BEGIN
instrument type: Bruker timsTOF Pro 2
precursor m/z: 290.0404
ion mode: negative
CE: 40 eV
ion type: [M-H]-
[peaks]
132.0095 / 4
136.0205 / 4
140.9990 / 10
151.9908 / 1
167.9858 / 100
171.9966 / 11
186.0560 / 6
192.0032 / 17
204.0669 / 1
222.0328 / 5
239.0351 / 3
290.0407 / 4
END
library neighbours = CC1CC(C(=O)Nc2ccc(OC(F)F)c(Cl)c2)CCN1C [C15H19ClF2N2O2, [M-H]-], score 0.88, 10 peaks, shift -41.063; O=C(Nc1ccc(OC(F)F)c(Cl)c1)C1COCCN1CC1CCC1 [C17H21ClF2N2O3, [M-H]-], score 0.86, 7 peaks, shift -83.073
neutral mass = 291.0474
formula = C12H12ClF2NO3
fragments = 239.0351 C11H10ClNO3-, 222.0328 C11H9ClNO2-, 192.0032 C7H5ClF2NO-, 186.0560 C11H8NO2-, 171.9966 C7H4ClFNO-, 167.9858 C7H3ClNO2-, 136.0205 C7H3FNO-, 132.0095 C7H2NO2-
smiles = O=C(Nc1ccc(OC(F)F)c(Cl)c1)C1CCCO1
